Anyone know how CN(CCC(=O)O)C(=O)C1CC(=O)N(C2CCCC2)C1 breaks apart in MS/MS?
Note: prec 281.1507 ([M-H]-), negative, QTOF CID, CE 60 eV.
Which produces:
tall (30-100%): 84.044, 112.040
medium (5-30%): 102.057
CCS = 179.1
